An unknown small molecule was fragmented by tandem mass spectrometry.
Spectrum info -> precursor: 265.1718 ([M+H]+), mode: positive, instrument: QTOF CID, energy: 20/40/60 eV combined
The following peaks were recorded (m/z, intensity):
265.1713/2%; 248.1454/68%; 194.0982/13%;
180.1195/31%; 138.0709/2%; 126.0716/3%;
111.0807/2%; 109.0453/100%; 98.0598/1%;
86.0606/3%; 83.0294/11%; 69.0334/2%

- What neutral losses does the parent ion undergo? H3N (ammonia) to 248.1454
- Anyone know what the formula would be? C15H21FN2O
- Substructure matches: amide; primary amine; benzene ring; aryl fluoride
- Structure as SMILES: Fc1ccccc1CN(C(=O)CCCN)C1CCC1
